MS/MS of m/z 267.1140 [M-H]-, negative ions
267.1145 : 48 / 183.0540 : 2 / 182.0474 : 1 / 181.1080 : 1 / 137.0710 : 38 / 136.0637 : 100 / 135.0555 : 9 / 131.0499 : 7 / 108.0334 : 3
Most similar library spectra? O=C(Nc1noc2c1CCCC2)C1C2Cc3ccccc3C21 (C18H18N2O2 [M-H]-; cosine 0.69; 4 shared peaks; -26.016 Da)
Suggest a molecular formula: C16H16N2O2
In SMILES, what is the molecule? O=C(Nc1noc2c1CCCC2)C1Cc2ccccc21
Give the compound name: N-(4,5,6,7-tetrahydro-1,2-benzoxazol-3-yl)bicyclo[4.2.0]octa-1,3,5-triene-7-carboxamide
Which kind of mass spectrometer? Bruker timsTOF Pro 2
Energy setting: 20/40/60 eV combined
Collision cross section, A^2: 172.3
